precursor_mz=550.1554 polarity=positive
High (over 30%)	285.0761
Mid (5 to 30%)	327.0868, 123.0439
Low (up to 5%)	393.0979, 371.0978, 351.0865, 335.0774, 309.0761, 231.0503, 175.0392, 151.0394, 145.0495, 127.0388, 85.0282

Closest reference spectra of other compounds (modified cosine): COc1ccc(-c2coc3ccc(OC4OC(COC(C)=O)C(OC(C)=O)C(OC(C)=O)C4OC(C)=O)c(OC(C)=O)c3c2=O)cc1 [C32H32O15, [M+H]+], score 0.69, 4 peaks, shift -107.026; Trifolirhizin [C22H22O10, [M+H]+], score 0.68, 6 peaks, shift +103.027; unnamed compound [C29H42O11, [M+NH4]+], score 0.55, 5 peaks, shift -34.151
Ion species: [M+NH4]+
Formula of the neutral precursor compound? C25H24O13
SMILES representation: O=C(O)CC(=O)OCC1OC(Oc2ccc3c(c2)OCC2c4cc5c(cc4OC32)OCO5)C(O)C(O)C1O
Which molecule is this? (-)-Maackiain-3-O-glucosyl-6''-O-malonate
Taxonomic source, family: Fabaceae
Instrument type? Orbitrap ID-X
CE: 20% (normalized)
